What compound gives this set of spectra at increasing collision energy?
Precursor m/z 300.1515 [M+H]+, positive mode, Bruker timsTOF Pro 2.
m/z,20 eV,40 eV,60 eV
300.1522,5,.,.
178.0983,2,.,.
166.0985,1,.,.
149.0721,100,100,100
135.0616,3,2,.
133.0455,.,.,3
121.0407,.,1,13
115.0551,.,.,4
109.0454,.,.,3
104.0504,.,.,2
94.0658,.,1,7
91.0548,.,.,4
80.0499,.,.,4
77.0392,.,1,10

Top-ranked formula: C17H18FN3O. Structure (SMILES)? O=C(NC1CC1c1cccc(F)c1)c1[nH]nc2c1CCCC2. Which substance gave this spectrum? N-[(1R,2S)-2-(3-fluorophenyl)cyclopropyl]-4,5,6,7-tetrahydro-2H-indazole-3-carboxamide.
